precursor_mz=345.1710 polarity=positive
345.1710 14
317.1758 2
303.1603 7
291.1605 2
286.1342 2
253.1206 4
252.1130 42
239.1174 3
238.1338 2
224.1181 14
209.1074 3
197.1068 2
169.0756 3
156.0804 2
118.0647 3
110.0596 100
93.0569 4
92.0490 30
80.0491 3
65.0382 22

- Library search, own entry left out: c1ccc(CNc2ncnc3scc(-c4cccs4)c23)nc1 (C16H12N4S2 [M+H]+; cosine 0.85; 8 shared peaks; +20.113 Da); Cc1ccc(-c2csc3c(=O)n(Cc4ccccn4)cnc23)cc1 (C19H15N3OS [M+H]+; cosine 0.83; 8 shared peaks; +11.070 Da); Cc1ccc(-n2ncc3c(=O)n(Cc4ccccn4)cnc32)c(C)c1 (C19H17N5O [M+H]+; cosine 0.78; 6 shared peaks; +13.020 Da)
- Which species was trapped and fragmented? [M+H]+
- What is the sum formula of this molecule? C21H20N4O
- Connectivity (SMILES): Cc1ccc(-c2nc(C)c3c(n2)N(Cc2ccccn2)C(=O)CC3)cc1
- Which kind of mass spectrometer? Orbitrap ID-X
- CE: NCE 60
